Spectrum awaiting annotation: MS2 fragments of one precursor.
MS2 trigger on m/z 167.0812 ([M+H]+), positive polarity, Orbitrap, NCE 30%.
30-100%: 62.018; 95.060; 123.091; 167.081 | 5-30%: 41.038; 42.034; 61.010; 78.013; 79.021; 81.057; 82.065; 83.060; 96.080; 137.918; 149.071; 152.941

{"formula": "C8H10N2O2", "smiles": "Cn1ncc(C(=O)O)c1C1CC1"}
